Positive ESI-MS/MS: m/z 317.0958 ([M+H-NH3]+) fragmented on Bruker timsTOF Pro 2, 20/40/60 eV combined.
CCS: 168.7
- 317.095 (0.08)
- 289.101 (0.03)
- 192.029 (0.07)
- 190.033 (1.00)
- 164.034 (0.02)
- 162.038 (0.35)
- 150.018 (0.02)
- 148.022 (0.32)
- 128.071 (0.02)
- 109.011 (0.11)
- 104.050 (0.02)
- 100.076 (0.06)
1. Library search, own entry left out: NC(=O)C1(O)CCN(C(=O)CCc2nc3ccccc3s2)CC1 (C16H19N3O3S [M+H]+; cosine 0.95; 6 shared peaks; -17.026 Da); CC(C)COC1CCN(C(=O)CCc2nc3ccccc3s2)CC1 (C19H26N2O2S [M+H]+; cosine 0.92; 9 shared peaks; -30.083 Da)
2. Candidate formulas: C9H19N9OS2 (-1.0 ppm), C16H19N3O3S (+1.1 ppm), C18H17F2NO3 (-7.7 ppm); 65 CHNOPSFCl formulas within 10 ppm
3. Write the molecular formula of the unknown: C16H19N3O3S
4. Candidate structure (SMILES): CC(C)(CNC(=O)C12CCC(=O)N1c1ccccc1S2)C(N)=O
